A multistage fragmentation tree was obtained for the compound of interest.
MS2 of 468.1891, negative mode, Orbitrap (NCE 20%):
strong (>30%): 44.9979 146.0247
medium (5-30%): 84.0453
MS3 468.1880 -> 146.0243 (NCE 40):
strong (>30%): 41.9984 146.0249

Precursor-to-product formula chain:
C23H26N5O6- -(C15H22N4O4)-> C8H4NO2-
1. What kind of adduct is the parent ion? [M+HCOO]-
2. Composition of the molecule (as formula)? C22H25N5O4
3. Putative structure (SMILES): CN1C(=O)CC(CNC(=O)CCCN2C(=O)c3ccccc3C2=O)C1c1nccn1C
